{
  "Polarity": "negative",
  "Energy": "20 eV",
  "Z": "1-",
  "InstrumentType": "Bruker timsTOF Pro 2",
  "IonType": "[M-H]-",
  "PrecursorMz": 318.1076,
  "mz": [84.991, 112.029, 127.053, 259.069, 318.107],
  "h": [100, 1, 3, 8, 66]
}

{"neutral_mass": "319.1144", "formula": "C13H16F3N3O3", "fragments": "259.069 C11H10F3N2O2-, 84.991 CF3O-", "smiles": "CN(CC(N)=O)CC(=O)NCc1ccccc1OC(F)(F)F"}
